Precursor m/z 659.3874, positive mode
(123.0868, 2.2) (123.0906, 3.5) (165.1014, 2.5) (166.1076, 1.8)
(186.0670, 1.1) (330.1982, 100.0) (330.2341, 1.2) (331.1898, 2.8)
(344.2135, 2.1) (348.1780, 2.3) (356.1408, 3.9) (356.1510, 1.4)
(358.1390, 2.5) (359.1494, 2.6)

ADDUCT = [2M+H]+
FORMULA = C19H24FN3O
FRAGMENTS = 330.1982 C19H25FN3O+; 123.0906 C7H11N2+
GROUPS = amide, benzene ring, pyrazole, aryl fluoride
SMILES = Cc1n[nH]c(C)c1C(C)CC(=O)N1CCc2cc(F)ccc2C1C
INSTRUMENT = Bruker timsTOF Pro 2
COLLISION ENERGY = 40 eV
CCS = 252.0
